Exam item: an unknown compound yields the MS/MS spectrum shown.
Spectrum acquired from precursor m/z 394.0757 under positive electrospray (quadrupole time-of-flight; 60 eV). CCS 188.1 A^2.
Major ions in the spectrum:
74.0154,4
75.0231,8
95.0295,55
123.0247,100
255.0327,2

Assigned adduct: [M+H]+. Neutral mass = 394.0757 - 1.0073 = 393.0684 Da.
Taking C21H13ClFN3O2 from the 181 candidates at 10 ppm (+1.0 ppm error, RDBE 16).
Given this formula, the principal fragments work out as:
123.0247 C7H4FO+, loss of C14H10ClN3O
95.0295 C6H4F+, loss of C15H10ClN3O2
75.0231 C6H3+, loss of C15H11ClFN3O2
Verdict: O=C(Nc1ccc(Cl)cc1-c1nc2ccccc2nc1O)c1ccc(F)cc1 (formula C21H13ClFN3O2).
